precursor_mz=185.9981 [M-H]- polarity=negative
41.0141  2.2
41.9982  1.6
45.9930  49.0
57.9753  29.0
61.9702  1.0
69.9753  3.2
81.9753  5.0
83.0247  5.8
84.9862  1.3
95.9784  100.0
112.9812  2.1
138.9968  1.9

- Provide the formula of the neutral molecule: C5H5N3O3S
- Assign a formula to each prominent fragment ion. 95.9784 C3N2S-, 81.9753 C3NS-, 45.9930 NO2-
- How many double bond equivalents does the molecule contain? 5
- Any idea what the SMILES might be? CC(=O)Nc1ncc([N+](=O)[O-])s1
- Library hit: Nithiamide
- Instrument: Orbitrap ID-X
- CE: NCE 60
